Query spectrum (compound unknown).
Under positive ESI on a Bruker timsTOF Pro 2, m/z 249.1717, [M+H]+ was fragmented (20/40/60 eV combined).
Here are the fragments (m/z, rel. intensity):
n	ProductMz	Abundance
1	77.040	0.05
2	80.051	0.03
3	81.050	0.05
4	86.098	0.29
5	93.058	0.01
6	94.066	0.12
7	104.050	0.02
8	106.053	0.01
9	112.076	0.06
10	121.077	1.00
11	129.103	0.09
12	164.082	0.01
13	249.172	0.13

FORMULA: C13H20N4O
SMILES: CC1CCCN1C(=O)NC1CCc2cn[nH]c2C1
